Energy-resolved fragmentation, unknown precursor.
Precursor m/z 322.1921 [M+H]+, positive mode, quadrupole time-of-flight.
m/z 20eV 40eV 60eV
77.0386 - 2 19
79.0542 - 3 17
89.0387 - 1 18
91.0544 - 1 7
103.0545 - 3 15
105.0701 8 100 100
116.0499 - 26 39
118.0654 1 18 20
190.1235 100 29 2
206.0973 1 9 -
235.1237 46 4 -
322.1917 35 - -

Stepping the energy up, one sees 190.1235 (C12H16NO+) lose its lead to 105.0701 (C8H9+).
- What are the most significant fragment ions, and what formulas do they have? 235.1237 C16H15N2+; 190.1235 C12H16NO+; 118.0654 C8H8N+; 116.0499 C8H6N+; 105.0701 C8H9+; 103.0545 C8H7+; 89.0387 C7H5+; 79.0542 C6H7+
- Which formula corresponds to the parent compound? C20H23N3O
- Report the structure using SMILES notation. C(#N)c1cccc(CNCc2ccccc2CN2CCOCC2)c1
